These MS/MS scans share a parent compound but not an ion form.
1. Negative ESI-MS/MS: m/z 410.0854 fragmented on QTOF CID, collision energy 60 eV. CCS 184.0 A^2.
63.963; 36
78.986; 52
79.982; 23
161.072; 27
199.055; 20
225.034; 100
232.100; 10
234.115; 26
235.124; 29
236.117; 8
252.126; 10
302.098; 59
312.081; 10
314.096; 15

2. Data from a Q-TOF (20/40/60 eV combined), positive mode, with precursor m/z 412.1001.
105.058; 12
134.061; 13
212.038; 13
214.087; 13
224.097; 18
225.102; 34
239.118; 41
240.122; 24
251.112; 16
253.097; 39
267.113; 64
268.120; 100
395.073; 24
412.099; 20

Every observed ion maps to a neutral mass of 411.0927 from 410.0854 as [M-H]-; 411.0928 from 412.1001 as [M+H]+.
Question: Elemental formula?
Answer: C17H21N3O5S2
Question: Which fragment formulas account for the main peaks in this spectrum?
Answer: from the [M+H]+ precursor, 395.073 C17H19N2O5S2+; 212.038 C9H10NO3S+; 134.061 C8H8NO+; 105.058 C7H7N+
Question: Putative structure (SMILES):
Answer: c1c(C(=O)Nc2cc(S(N)(=O)=O)cc(C)c2C)ccc(C)c1NS(C)(=O)=O
